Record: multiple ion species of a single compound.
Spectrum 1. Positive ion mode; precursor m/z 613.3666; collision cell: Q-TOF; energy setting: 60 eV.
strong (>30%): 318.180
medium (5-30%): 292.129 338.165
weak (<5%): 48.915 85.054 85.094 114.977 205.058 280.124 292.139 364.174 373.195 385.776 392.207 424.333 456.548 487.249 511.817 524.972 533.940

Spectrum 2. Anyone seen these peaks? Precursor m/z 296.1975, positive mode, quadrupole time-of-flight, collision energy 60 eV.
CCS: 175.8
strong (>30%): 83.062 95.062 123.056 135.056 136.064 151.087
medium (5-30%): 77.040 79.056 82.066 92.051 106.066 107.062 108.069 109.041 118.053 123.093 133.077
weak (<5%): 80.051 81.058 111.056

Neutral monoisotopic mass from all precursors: 295.1887 from 613.3666 as [2M+Na]+, 295.1902 from 296.1975 as [M+H]+.
Which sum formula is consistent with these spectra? C15H25N3O3. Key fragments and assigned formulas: from the [M+H]+ precursor, 151.087 C8H11N2O+; 136.064 C7H8N2O+; 135.056 C7H7N2O+; 123.056 C6H7N2O+; 83.062 C4H7N2+. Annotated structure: Cc1n[nH]c(C(C)C)c1C(=O)NCC(O)C1CCOCC1.
